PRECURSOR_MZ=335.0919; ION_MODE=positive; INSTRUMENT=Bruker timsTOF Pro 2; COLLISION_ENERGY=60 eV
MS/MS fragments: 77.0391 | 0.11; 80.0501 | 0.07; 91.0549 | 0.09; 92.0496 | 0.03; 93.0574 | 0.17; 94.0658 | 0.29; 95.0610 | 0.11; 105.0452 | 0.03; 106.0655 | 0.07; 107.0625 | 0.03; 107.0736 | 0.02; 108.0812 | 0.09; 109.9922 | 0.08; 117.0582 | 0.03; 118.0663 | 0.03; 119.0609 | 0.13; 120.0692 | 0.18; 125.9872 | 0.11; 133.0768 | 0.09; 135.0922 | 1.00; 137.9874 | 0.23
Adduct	[M+H]+
Formula	C15H15ClN4O3
Groups	amide; nitro; benzene ring; pyrazole; aryl chloride
Smiles	Cn1ncc2c1CCCC2NC(=O)c1ccc([N+](=O)[O-])cc1Cl
